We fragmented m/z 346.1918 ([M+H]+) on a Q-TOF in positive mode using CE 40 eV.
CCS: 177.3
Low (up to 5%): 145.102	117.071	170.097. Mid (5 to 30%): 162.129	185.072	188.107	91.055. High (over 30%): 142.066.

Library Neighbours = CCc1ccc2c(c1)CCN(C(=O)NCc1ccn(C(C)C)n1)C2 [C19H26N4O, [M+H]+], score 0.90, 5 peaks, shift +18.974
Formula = C22H23N3O
Fragments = 185.072 C11H9N2O+; 162.129 C11H16N+; 142.066 C10H8N+
Groups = urea, benzene ring, pyridine, pyrrolidine
Smiles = O=C(NCc1cccc2cccnc12)N1CCCC1Cc1ccccc1
Name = 2-benzyl-N-[(quinolin-8-yl)methyl]pyrrolidine-1-carboxamide
